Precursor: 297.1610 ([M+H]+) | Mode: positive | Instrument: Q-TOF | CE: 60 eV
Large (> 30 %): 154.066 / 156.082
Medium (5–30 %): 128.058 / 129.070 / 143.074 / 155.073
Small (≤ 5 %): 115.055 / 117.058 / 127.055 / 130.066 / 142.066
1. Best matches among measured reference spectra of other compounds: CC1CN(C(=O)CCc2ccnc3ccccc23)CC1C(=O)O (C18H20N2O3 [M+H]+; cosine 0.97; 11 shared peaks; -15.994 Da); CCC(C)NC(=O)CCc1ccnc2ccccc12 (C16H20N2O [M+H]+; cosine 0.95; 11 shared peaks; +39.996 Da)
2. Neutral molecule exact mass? 296.1525
3. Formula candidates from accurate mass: C13H23F3N2S (+1.1 ppm), C18H20N2O2 (+4.2 ppm), C15H24ClF3 (+6.3 ppm); 25 CHNOPSFCl formulas within 10 ppm
4. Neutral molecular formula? C18H20N2O2
5. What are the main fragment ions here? 156.082 C11H10N+; 155.073 C11H9N+; 154.066 C11H8N+
6. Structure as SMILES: O=C(CCc1ccnc2ccccc12)N1CC(O)(C2CC2)C1
7. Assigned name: 1-(3-cyclopropyl-3-hydroxyazetidin-1-yl)-3-(quinolin-4-yl)propan-1-one
